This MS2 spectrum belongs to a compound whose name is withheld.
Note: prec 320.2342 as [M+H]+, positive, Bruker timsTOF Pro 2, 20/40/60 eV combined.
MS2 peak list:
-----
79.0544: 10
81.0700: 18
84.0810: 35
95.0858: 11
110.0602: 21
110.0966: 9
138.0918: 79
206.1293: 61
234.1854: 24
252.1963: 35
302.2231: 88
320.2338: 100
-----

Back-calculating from [M+H]+, 320.2342 - 1.0073 yields a neutral mass of 319.2269 Da.
Against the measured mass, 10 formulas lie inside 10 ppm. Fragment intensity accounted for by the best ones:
C18H29N3O2 +3.0 ppm, 100%
C13H30ClN7 +5.6 ppm, 34%
C11H26FN9O +7.8 ppm, 53%
C18H29N3O2 accounts for the largest share of fragment intensity and is selected (+3.0 ppm, RDBE 6).
What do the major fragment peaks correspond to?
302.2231 C18H28N3O+, loss of water (H2O)
252.1963 C15H26NO2+, loss of C3H4N2
234.1854 C15H24NO+, loss of C3H6N2O
206.1293 C11H16N3O+, loss of C7H14O
138.0918 C8H12NO+, loss of C10H18N2O
110.0602 C6H8NO+, loss of C12H22N2O
95.0858 C7H11+, loss of C11H19N3O2
84.0810 C5H10N+, loss of C13H20N2O2; tetrahydropyridinium (piperidine type)
81.0700 C6H9+, loss of C12H21N3O2
Each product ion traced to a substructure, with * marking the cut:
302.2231 *C1(CC2CCCCN2C(=O)CCn2ccnc2)CCCCC1
252.1963 *CCC(=O)N1CCCCC1CC1(O)CCCCC1
234.1854 *CCC(=O)N1CCCCC1CC1(*)CCCCC1
206.1293 *C1CCCCN1C(=O)CCn1ccnc1
All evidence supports C18H29N3O2 with the connectivity O=C(CCn1ccnc1)N1CCCCC1CC1(O)CCCCC1.
